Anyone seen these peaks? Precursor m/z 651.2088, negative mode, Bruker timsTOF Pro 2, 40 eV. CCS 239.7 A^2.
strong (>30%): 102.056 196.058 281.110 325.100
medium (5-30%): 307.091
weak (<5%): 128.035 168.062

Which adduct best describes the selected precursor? [2M-H]-
Elemental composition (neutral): C15H16F2N2O4
Compound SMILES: CC(C(=O)O)N(C)C(=O)C1CCN(c2cc(F)cc(F)c2)C1=O
